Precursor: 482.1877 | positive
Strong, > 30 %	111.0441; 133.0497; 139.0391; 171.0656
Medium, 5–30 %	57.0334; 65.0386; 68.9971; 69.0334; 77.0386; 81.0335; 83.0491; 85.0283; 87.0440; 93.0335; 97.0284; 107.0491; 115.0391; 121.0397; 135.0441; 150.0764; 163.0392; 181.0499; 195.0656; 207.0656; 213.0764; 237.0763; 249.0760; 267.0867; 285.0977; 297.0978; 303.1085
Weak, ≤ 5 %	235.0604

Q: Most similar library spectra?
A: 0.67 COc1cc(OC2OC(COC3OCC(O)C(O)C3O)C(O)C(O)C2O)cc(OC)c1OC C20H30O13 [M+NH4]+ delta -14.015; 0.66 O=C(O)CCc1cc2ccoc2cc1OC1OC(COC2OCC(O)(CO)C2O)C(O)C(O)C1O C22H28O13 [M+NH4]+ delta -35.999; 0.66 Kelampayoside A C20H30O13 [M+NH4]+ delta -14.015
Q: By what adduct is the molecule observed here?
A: [M+NH4]+
Q: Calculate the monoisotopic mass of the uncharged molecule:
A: 464.1530
Q: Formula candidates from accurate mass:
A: C15H25ClN8O7 (+0.9 ppm), C16H29ClN8O2S2 (-1.0 ppm), C19H28O13 (+1.9 ppm), C16H31F2N2O7PS (-4.1 ppm); 149 CHNOPSFCl formulas within 5 ppm
Q: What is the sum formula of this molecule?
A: C19H28O13
Q: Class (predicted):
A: Organic oxygen compounds > Organooxygen compounds > Carbohydrates and carbohydrate conjugates
Q: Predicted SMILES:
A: COc1cc(OC2OC(COC3OCC(O)(CO)C3O)C(O)C(O)C2O)cc(OC)c1O
Q: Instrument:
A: Orbitrap ID-X, MSn scans merged into one pseudo-MS2
Q: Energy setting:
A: NCE 15/20/40/60 merged
